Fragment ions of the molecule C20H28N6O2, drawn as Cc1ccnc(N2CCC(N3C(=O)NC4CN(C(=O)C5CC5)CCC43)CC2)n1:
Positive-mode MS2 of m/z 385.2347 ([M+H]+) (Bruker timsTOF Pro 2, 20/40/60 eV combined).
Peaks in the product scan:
385.2365	1.00
176.1192	0.42
122.0719	0.39
148.0878	0.18
93.0458	0.03
